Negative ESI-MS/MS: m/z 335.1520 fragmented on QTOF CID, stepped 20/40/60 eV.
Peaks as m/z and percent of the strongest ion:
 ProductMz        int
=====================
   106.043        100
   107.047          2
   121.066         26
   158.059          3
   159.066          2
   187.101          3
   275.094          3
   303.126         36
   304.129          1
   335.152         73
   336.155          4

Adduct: [M-H]-
Formula: C19H20N4O2
Smiles: CCn1cnnc1-c1cccc(NC(=O)Cc2ccccc2OC)c1
Name: N-[3-(4-ethyl-4H-1,2,4-triazol-3-yl)phenyl]-2-(2-methoxyphenyl)acetamide
